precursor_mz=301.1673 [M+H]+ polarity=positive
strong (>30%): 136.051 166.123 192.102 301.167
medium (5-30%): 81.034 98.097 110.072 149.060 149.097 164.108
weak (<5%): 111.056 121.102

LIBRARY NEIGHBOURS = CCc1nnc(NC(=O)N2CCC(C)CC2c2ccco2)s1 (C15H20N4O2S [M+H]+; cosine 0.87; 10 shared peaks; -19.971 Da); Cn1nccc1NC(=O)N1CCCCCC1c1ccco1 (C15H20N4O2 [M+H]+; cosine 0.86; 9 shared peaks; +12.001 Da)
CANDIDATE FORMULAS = C13H21FN4O3 (+0.8 ppm), C8H22ClFN8O (+3.7 ppm), C16H20N4O2 (+4.7 ppm), C13H24ClF3N2 (+6.7 ppm); 25 CHNOPSFCl formulas within 10 ppm
FORMULA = C16H20N4O2
FRAGMENTS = 192.102 C11H14NO2+, 166.123 C10H16NO+, 149.097 C10H13O+, 136.051 C6H6N3O+, 110.072 C5H8N3+
SMILES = Cc1nnccc1NC(=O)N1CCC(C)CC1c1ccco1
NAME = 2-(furan-2-yl)-4-methyl-N-(3-methylpyridazin-4-yl)piperidine-1-carboxamide
INSTRUMENT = Bruker timsTOF Pro 2
COLLISION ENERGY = 20 eV
CCS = 172.7
